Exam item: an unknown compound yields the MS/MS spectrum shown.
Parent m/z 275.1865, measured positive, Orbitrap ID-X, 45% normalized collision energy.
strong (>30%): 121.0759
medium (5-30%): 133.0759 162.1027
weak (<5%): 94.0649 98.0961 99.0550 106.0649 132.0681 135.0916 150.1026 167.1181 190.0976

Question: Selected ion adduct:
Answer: [M+H]+
Question: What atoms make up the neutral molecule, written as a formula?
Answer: C15H22N4O
Question: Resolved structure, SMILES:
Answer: Nc1ccnc2c1CN(CC(=O)NCC1CCC1)CC2
Question: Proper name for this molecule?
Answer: 2-(4-amino-5,6,7,8-tetrahydro-1,6-naphthyridin-6-yl)-N-(cyclobutylmethyl)acetamide
